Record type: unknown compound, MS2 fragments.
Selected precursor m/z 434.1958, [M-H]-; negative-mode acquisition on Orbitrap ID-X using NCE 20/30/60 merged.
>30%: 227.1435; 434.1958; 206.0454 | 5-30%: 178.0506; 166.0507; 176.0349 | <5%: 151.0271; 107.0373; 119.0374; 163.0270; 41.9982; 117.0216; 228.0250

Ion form [M-H]-; neutral M computed as 434.1958 + 1.0073 = 435.2031.
5 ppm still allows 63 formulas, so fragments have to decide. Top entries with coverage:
C19H26FN7O4 +0.1 ppm, 100%
C21H29F4NO4 -0.4 ppm, 100%
C20H30N5O4P -1.1 ppm, 100%
C21H30ClN5O3 -1.5 ppm, 100%
C26H29NO5 -3.4 ppm, 100%
Candidate C26H29NO5 preferred (-3.4 ppm, RDBE 13); candidates such as C19H26FN7O4 achieve the same coverage only with more heteroatom kinds.
Fragment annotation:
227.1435 C16H19O-, loss of C10H9NO4
206.0454 C10H8NO4-, loss of C16H20O
178.0506 C9H8NO3-, loss of C17H20O2
176.0349 C9H6NO3-, loss of C17H22O2
166.0507 C8H8NO3-, loss of C18H20O2
151.0271 C7H5NO3-, loss of C19H23O2
107.0373 C6H5NO-, loss of C20H23O4
It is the C26H29NO5 compound drawn as COC(=O)c1ccc(O)c(NC(=O)COc2ccc(C34CC5CC(CC(C5)C3)C4)cc2)c1.
